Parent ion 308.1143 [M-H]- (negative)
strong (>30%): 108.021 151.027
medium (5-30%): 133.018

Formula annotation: C15H19NO6
Top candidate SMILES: Oc1ccc(OC)cc1C(=O)NCC1(C(=O)O)CCOCC1
Instrument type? Bruker timsTOF Pro 2
Which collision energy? 60 eV
Collision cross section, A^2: 171.2
